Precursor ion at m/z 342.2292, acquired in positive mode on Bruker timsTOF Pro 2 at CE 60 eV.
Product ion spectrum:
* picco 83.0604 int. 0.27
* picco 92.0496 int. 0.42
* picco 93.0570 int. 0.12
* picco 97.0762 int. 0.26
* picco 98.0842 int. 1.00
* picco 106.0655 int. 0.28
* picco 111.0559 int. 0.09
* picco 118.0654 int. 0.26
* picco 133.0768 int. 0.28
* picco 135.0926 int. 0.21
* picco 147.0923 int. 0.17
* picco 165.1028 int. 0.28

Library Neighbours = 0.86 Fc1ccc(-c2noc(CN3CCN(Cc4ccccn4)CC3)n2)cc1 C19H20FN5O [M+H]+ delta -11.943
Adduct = [M+H]+
Candidate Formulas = C19H27N5O (+1.1 ppm), C19H35NS2 (+2.4 ppm), C17H32N3O2P (-3.8 ppm), C16H33F2NO2S (+5.6 ppm), C15H33ClFN3O2 (-7.6 ppm); 19 CHNOPSFCl formulas within 10 ppm
Formula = C19H27N5O
Smiles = c1cnc(C2OCCC2CN2CCN(Cc3ccccn3)CC2)n1C
